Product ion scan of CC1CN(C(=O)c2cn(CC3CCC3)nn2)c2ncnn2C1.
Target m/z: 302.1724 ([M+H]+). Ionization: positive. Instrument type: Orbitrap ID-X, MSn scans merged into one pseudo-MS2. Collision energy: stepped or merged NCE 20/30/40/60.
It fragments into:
302.1723:100[C14H20N7O+] 139.0978:85[C6H11N4+] 274.1662:75 246.1349:73 206.1037:48 97.0508:36[C3H5N4+] 179.0927:36[C8H11N4O+] 80.0494:13[C5H6N+] 246.1710:10 152.0818:10[C7H10N3O+] 151.0979:7[C7H11N4+] 69.0697:7[C5H9+] 193.1086:7[C9H13N4O+] 68.0130:6 53.0385:6[C4H5+]
